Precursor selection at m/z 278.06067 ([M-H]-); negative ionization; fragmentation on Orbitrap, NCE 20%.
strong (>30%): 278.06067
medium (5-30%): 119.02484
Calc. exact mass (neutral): 279.0678. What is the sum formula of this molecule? C12H13N3O3S. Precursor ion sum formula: C12H12N3O3S-. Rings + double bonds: 8. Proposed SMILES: N#Cc1cncc(S(=O)(=O)NC(=O)C2CCCC2)c1.
